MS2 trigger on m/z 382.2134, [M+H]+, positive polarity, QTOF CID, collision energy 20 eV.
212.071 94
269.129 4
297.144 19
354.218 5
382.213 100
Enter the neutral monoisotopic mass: 381.2052
Which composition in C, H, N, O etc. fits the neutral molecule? C22H27N3O3
Which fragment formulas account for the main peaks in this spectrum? 354.218 C21H28N3O2+; 269.129 C16H17N2O2+; 212.071 C13H10NO2+
Compound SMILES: CCCN1CCN(C(=O)c2ccc(OC)c(-c3ccccn3)c2)C(C)(C)C1=O
Name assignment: 4-[4-methoxy-3-(pyridin-2-yl)benzoyl]-3,3-dimethyl-1-propylpiperazin-2-one
